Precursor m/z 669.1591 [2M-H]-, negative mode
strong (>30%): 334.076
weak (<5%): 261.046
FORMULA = C16H17NO5S
FRAGMENTS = 334.076 C16H16NO5S-
GROUPS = carboxylic acid, aniline nitrogen, sulfonamide, benzene ring
SMILES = CCOc1ccc(S(=O)(=O)Nc2cccc(C(=O)O)c2)cc1C
NAME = 3-(4-ethoxy-3-methylbenzenesulfonamido)benzoic acid
INSTRUMENT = Bruker timsTOF Pro 2
COLLISION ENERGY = 40 eV
CCS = 237.0
